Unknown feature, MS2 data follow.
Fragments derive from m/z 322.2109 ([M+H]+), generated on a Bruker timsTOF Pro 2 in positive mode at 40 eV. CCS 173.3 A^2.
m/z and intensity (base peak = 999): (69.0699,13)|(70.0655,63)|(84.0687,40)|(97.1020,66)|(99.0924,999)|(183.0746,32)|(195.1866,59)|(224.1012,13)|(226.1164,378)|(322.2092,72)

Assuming [M+H]+, subtracting the adduct gives 322.2109 - 1.0073 = 321.2036 Da for the neutral.
We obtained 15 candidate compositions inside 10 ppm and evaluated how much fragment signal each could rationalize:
C15H26F3N3O +2.6 ppm, 100%
C13H23N9O +3.3 ppm, 100%
C13H31N5S2 +4.8 ppm, 100%
C17H27N3O3 -5.0 ppm, 100%
C18H25F2N3 +6.1 ppm, 100%
Fragments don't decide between C15H26F3N3O and C13H23N9O here. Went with C15H26F3N3O (+2.6 ppm, RDBE 3).
Fragment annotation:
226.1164 C8H15F3N3O+, loss of C7H12
195.1866 C12H23N2+, loss of C3H4F3NO
99.0924 C5H11N2+, loss of C10H16F3NO
97.1020 C7H13+, loss of C8H14F3N3O
70.0655 C4H8N+, loss of C11H19F3N2O
Assign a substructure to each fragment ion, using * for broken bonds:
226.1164 *N1CCN(CC(=O)NCC(F)(F)F)CC1
195.1866 *CN1CCN(C2CCC(C)CC2)CC1
99.0924 *CN1CCN(*)CC1
97.1020 *C1CCC(C)CC1
Thus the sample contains 2-[4-(4-methylcyclohexyl)piperazin-1-yl]-N-(2,2,2-trifluoroethyl)acetamide (C15H26F3N3O), drawn as CC1CCC(N2CCN(CC(=O)NCC(F)(F)F)CC2)CC1.
